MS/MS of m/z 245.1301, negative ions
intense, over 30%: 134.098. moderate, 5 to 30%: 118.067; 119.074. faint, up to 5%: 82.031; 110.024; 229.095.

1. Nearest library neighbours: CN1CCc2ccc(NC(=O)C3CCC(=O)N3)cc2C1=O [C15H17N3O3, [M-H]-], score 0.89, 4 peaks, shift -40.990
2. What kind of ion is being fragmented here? [M-H]-
3. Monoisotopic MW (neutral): 246.1368
4. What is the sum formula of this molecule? C14H18N2O2
5. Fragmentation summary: 134.098 C9H12N-, 119.074 C8H9N-, 118.067 C8H8N-, 82.031 C4H4NO-
6. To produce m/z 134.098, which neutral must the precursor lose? C5H5NO2
7. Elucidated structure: CC(C)c1cccc(NC(=O)C2CCC(=O)N2)c1
8. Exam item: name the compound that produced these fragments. 5-oxo-N-[3-(propan-2-yl)phenyl]pyrrolidine-2-carboxamide
9. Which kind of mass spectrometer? Bruker timsTOF Pro 2
10. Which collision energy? 40 eV
11. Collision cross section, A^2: 165.4
